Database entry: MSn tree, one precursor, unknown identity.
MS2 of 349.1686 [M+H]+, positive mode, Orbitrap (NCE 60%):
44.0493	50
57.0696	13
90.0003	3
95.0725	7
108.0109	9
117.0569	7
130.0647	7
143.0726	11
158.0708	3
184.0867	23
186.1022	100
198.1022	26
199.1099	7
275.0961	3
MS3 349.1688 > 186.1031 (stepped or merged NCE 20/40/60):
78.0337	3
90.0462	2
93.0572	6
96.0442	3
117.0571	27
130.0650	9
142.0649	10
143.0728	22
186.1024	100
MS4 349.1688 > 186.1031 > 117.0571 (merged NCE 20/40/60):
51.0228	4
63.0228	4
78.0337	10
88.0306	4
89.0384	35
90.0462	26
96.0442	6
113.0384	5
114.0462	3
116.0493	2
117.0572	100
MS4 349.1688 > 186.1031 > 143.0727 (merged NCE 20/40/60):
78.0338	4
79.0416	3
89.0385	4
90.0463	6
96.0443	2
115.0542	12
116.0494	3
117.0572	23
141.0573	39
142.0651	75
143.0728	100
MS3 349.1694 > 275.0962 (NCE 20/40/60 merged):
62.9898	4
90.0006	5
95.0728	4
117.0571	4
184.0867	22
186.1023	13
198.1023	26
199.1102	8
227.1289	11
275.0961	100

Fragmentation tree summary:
C17H25N4O2S+ -(C6H13NO2S)-> C11H12N3+ -(C3H5N2)-> C8H7N+
C17H25N4O2S+ -(C6H13NO2S)-> C11H12N3+ -(CH3N2)-> C10H9N+
C17H25N4O2S+ -(C4H10O)-> C13H15N4OS+
Proposed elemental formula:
C17H24N4O2S
Identify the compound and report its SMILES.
CCCCS(=O)(=O)NCCn1nc(-c2ccccn2)cc1C1CC1
